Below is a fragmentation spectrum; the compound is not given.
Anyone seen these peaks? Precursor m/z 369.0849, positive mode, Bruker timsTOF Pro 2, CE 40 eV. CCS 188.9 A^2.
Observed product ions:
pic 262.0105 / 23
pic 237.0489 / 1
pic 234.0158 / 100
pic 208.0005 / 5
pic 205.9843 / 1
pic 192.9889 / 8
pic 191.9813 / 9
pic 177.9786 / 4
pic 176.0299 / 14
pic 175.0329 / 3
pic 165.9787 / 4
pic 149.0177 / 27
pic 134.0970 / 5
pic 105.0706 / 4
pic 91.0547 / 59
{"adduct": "[M+H]+", "formula": "C18H16N4OS2", "name": "N-benzyl-2-{7-thia-2,4,5-triazatricyclo[6.4.0.0,2,6]dodeca-1(12),3,5,8,10-pentaen-3-ylsulfanyl}propanamide", "smiles": "CC(Sc1nnc2sc3ccccc3n12)C(=O)NCc1ccccc1"}
